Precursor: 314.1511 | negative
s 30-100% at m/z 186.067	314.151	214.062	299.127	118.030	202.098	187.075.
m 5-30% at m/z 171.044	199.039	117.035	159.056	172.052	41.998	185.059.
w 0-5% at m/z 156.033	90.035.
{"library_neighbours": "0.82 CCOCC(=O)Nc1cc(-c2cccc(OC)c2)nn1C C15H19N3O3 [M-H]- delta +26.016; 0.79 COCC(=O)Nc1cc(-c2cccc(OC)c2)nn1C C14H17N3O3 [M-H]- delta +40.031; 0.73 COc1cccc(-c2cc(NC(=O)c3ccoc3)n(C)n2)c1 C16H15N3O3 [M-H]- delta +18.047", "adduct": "[M-H]-", "neutral_mass": "315.1583", "candidate_formulas": "C8H23FN7O3P (-0.1 ppm), C17H21N3O3 (+0.3 ppm), C13H25F3NO2P (+2.8 ppm), C11H27Cl2N5O (-2.8 ppm), C12H21F4N3O2 (+4.4 ppm); 17 CHNOPSFCl formulas within 5 ppm", "formula": "C17H21N3O3", "fragments": "299.127 C16H17N3O3-; 214.062 C11H8N3O2-; 186.067 C10H8N3O-", "groups": "amide; methoxy; benzene ring; pyrazole", "smiles": "COc1cccc(-c2cc(NC(=O)C3CCOCC3)n(C)n2)c1", "instrument": "Orbitrap ID-X, MSn scans merged into one pseudo-MS2", "collision_energy": "stepped or merged NCE 20/40/45/60"}
